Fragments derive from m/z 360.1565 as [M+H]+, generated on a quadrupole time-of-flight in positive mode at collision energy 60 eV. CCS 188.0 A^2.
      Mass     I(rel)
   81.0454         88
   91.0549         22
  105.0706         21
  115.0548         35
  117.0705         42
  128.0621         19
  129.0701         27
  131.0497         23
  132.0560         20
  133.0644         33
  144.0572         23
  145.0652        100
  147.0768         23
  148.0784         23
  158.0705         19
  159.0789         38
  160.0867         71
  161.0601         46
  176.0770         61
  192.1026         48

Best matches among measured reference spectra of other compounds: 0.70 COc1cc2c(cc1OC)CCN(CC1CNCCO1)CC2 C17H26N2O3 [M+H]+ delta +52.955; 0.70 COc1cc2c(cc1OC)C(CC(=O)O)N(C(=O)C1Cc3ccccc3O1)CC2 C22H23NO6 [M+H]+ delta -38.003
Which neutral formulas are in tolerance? C18H21N3O5 (+3.1 ppm), C10H26ClN7O3S (-3.9 ppm), C10H25N5O7S (+4.9 ppm), C12H30N3O3PS2 (+7.2 ppm), C16H20F3N3O3 (+9.9 ppm); 64 CHNOPSFCl formulas within 10 ppm
Provide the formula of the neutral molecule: C18H21N3O5
Which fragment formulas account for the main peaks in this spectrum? 192.1026 C11H14NO2+, 161.0601 C10H9O2+, 160.0867 C9H10N3+, 145.0652 C10H9O+, 133.0644 C9H9O+, 117.0705 C9H9+, 115.0548 C9H7+, 81.0454 C4H5N2+
Ring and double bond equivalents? 10
Translate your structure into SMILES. COc1cc2c(cc1OC)C(CC(=O)O)N(C(=O)Cn1cccn1)CC2
